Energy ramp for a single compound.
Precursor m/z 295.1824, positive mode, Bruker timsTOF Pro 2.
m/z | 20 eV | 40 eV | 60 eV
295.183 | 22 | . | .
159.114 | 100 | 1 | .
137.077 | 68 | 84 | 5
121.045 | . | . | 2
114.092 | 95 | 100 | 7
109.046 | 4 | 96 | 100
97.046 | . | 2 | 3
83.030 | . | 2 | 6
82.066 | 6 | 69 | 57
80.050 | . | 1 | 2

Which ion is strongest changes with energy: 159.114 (C7H15N2O2+) at the low end, 109.046 (C7H6F+) at the high end.
- Adduct: [M+H]+
- MS2 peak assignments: 159.114 C7H15N2O2+, 137.077 C9H10F+, 114.092 C6H12NO+, 109.046 C7H6F+, 82.066 C5H8N+
- Top-ranked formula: C16H23FN2O2
- Assigned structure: COC1CC(C(=O)NC(C)(C)c2ccc(F)cc2)N(C)C1
